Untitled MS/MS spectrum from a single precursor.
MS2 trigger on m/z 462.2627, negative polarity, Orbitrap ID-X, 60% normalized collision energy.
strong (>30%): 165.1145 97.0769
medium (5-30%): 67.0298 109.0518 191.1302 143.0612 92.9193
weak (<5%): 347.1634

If [M-H]- is correct, the neutral compound is 462.2627 + 1.0073 = 463.2700 Da.
How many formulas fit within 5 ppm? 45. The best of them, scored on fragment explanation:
C25H33N7O2 +0.9 ppm, 98%
C20H36F3N7S -1.1 ppm, 98%
C22H34FN7O3 -1.6 ppm, 98%
C23H38N5O3P -2.7 ppm, 98%
C24H38ClN5O2 -3.1 ppm, 98%
Result: C25H33N7O2 (+0.9 ppm, RDBE 13). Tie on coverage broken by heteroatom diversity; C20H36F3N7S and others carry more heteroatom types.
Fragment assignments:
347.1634 C19H19N6O-, loss of C6H13NO
191.1302 C10H15N4-, loss of C15H17N3O2
165.1145 C8H13N4-, loss of C17H19N3O2
143.0612 C9H7N2-, loss of C16H25N5O2
67.0298 C3H3N2-, loss of C22H29N5O2
Here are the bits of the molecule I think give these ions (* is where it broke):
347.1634 *c1nc(NCCCC)ncc1C(=O)NCc1ccc(-n2ccnc2)cc1
165.1145 *Nc1nc(NCCCC)ncc1*
143.0612 *c1ccc(-n2ccnc2)cc1
67.0298 *n1ccnc1
Class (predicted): Azoles / Imidazoles
Structure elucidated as CCCCNc1ncc(C(=O)NCc2ccc(-n3ccnc3)cc2)c(NC2CCC(O)CC2)n1; its formula is C25H33N7O2.
